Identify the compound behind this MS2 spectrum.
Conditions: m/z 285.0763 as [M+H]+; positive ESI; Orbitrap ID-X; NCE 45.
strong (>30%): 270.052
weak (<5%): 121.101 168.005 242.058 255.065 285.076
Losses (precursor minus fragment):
CH3 (a methyl radical) to 270.052
Determine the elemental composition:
C16H12O5
Connectivity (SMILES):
COc1c(O)cc(O)c2c(=O)cc(-c3ccccc3)oc12
Identity:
Wogonin
In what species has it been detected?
Scutellaria baicalensis, Scutellaria indica, Scutellaria altissima, Scutellaria viscidula, among others
